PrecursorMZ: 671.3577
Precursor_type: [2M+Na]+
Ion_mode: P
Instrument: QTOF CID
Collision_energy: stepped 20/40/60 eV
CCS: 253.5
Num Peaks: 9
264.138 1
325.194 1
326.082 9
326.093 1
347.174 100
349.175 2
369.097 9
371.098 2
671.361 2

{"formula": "C20H24N2O2", "smiles": "Cc1cccc(C2CC(Nc3cccc(C(=O)NCCO)c3)C2)c1", "name": "N-(2-hydroxyethyl)-3-{[3-(3-methylphenyl)cyclobutyl]amino}benzamide"}
